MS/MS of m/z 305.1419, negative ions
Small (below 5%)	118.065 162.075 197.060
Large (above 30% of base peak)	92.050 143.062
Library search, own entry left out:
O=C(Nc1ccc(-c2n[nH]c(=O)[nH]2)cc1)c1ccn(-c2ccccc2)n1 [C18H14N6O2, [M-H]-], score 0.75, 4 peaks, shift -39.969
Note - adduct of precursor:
[M-H]-
Formula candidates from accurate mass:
C18H18N4O (+3.6 ppm), C12H20F2N4O3 (-3.8 ppm), C13H18F4N4 (+7.9 ppm); 27 CHNOPSFCl formulas within 10 ppm
Write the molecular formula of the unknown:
C18H18N4O
Present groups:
amide, benzene ring, pyridine, imidazole
Translate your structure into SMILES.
c1(C(=O)NC(C)c2ccc(-n3ccnc3)cc2)ccc(C)nc1
Instrument:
Bruker timsTOF Pro 2
Collision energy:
40 eV
CCS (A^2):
183.3
